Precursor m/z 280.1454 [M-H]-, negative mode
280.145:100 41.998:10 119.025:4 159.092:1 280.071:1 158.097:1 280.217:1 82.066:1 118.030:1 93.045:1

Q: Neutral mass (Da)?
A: 281.1528
Q: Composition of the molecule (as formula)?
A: C17H19N3O
Q: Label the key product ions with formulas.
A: 119.025 C6H3N2O-, 41.998 CNO-
Q: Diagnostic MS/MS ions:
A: 41.998 = cyanate
Q: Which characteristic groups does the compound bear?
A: urea, benzene ring, pyridine, piperidine
Q: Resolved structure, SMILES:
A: O=C(Nc1ccncc1)N1CCCCC1c1ccccc1
Q: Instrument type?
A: Orbitrap ID-X
Q: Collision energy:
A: NCE 20
